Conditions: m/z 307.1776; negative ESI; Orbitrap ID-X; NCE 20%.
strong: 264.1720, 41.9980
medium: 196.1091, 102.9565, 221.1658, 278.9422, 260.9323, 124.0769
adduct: [M-H]-
formula: C15H24N4O3
fragments: 196.1091 C9H14N3O2-, 124.0769 C7H10NO-, 41.9980 CNO-
smiles: CC(C)(C)n1cc(CNC(=O)NCC2CCC2)c(=O)[nH]c1=O
